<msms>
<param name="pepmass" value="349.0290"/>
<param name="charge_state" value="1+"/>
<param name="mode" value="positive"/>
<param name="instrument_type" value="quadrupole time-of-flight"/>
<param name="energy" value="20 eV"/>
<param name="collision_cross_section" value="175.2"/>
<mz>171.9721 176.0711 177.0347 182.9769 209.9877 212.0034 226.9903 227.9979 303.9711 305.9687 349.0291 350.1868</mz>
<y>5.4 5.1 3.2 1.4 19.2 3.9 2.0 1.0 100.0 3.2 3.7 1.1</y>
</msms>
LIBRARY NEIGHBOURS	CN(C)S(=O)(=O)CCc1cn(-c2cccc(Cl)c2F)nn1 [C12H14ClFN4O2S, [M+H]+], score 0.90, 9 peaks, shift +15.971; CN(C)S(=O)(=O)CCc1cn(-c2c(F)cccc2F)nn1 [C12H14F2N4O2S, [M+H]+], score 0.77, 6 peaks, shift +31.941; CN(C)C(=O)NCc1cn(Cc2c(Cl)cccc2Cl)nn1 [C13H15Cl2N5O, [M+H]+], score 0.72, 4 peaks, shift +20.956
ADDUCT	[M+H]+
FORMULA	C12H14Cl2N4O2S
GROUPS	sulfonamide; benzene ring; aryl chloride
SMILES	CN(C)S(=O)(=O)CCc1cn(-c2cccc(Cl)c2Cl)nn1
NAME	2-[1-(2,3-dichlorophenyl)-1H-1,2,3-triazol-4-yl]-N,N-dimethylethane-1-sulfonamide
